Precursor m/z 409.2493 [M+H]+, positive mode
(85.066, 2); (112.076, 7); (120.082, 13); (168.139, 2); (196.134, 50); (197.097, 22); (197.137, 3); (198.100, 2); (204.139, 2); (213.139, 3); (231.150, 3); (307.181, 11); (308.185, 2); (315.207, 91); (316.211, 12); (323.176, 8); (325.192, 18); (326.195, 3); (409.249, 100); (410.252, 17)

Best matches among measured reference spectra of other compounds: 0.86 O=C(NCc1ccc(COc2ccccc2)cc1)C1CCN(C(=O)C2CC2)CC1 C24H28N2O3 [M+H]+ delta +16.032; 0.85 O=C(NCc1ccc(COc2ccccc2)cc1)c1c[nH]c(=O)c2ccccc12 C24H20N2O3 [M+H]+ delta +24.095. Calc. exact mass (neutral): 408.2413. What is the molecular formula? C25H32N2O3. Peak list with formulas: 315.207 C19H27N2O2+, 197.097 C14H13O+, 196.134 C11H18NO2+. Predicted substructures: amide, benzene ring, piperidine. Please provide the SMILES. CC(C)(C)C(=O)N1CCC(C(=O)NCc2ccc(COc3ccccc3)cc2)CC1. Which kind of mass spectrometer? Bruker timsTOF Pro 2. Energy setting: 20 eV. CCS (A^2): 191.8.
